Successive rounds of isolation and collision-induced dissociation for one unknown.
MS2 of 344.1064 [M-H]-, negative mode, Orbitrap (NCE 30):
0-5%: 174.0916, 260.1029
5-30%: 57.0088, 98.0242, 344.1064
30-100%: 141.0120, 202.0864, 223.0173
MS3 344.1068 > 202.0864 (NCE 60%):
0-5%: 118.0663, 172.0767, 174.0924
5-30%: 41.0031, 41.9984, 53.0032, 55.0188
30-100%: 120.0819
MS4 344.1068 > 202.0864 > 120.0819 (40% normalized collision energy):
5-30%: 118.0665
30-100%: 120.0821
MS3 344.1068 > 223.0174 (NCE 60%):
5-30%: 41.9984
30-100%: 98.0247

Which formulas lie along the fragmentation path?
C17H18N3O3S- -(C5H6N2OS)-> C12H12NO2- -(C4H2O2)-> C8H10N-
C17H18N3O3S- -(C8H11N)-> C9H7N2O3S-
{"formula": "C17H19N3O3S", "smiles": "Cc1ccc(NC(=O)CCC(=O)NNC(=O)c2cccs2)cc1C"}
